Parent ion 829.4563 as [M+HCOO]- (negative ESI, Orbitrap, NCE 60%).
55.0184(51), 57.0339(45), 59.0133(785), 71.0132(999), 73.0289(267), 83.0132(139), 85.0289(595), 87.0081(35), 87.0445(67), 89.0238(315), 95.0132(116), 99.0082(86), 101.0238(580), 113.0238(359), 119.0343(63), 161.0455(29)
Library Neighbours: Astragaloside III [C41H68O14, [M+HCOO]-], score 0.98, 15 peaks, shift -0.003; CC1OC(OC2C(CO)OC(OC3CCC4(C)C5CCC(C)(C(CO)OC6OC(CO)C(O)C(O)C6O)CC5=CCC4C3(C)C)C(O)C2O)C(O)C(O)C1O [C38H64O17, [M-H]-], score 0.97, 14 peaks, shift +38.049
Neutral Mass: 784.4609
Formula: C41H68O14
Precursor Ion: C42H69O16-
Rdbe: 8
Class: Lipids and lipid-like molecules / Steroids and steroid derivatives
Smiles: CC(C)(OC1OC(CO)C(O)C(O)C1O)C1CCC(C)(C2C(O)CC3(C)C4CC(O)C5C(C)(C)C(OC6OCC(O)C(O)C6O)CCC56CC46CCC23C)O1
Name: Isoastragaloside IV
Main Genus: Astragalus
